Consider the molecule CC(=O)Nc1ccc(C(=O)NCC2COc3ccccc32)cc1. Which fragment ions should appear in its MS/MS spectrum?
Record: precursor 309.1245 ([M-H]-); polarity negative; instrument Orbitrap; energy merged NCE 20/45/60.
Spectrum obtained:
41.9980 ... 7% (CNO-)
92.0499 ... 15% (C6H6N-)
117.0452 ... 7% (C7H5N2-)
133.0525 ... 9% (C8H7NO-)
134.0605 ... 15% (C8H8NO-)
135.0557 ... 7% (C7H7N2O-)
159.0556 ... 10% (C9H7N2O-)
177.0661 ... 10% (C9H9N2O2-)
189.0660 ... 16% (C10H9N2O2-)
203.0818 ... 6% (C11H11N2O2-)
267.1131 ... 4% (C16H15N2O2-)
309.1243 ... 100% (C18H17N2O3-)
